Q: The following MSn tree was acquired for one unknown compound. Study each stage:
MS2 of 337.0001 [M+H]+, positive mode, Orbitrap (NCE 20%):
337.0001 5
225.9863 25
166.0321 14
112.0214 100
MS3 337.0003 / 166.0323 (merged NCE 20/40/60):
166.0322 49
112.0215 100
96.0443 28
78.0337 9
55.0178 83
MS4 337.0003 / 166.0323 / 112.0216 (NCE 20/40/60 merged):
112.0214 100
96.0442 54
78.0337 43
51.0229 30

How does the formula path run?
C14H14BrN2OS+, minus C6H6BrN gives C8H8NOS+, minus C3H2O gives C5H6NS+
What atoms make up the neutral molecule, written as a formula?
C14H13BrN2OS
Annotation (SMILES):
n1ccccc1SCCC(=O)Nc1ccc(Br)cc1
